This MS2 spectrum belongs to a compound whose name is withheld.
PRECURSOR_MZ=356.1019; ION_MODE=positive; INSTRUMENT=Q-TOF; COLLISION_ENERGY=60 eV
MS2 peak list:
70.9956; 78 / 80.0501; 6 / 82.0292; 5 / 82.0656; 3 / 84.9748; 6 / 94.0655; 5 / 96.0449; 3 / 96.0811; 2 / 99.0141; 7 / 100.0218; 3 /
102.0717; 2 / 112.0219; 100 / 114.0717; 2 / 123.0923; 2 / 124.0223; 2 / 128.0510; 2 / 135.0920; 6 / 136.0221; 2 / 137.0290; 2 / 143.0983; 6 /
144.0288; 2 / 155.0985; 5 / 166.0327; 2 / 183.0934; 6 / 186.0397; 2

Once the [M+H]+ adduct is accounted for, M = 356.1019 - 1.0073 = 355.0946 Da.
Accurate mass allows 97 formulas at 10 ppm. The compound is C14H18FN5OS2 (+2.7 ppm, 8 rings plus double bonds).
Explaining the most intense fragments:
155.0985 C8H12FN2+, loss of C6H7N3OS2
143.0983 C7H12FN2+, loss of C7H7N3OS2
112.0219 C5H6NS+, loss of C9H13FN4OS
99.0141 C4H5NS+, loss of C10H14FN4OS
94.0655 C6H8N+, loss of C8H11FN4OS2
Cleavage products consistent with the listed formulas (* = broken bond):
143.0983 *CN1CC(F)CC1CN(*)C
112.0219 *Cc1csc(C)n1
99.0141 *c1csc(C)n1
The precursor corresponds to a C14H18FN5OS2 species with structure Cc1nc(CN2CC(F)CC2CN(C)C(=O)c2cnns2)cs1.
